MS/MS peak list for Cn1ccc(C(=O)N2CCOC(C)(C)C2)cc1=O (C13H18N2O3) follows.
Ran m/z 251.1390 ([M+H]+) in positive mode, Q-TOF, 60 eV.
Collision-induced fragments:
(67.0426 : 7)|(78.0342 : 21)|(80.0499 : 33)|(81.0577 : 7)|(82.0658 : 6)|(92.0493 : 5)|(93.0576 : 3)|(94.0651 : 6)|(108.0445 : 13)|(109.0525 : 100)|(110.0597 : 56)|(123.0681 : 19)|(135.0556 : 5)|(136.0760 : 8)|(138.0539 : 6)|(165.0673 : 7)
CCS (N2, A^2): 161.1
